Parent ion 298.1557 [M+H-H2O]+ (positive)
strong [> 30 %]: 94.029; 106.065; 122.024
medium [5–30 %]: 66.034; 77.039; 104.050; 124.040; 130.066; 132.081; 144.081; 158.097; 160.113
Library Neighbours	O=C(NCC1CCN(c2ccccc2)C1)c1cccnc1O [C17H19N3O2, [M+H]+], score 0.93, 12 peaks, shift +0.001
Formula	C17H21N3O3
Fragments	122.024 C6H4NO2+, 106.065 C7H8N+, 94.029 C5H4NO+
Diagnostic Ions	77.039 = phenyl
Groups	amide, benzene ring
Smiles	CCCc1noc(CCC(=O)NC2CCOc3ccccc32)n1
Instrument	Bruker timsTOF Pro 2
Collision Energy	60 eV
Ccs	168.7
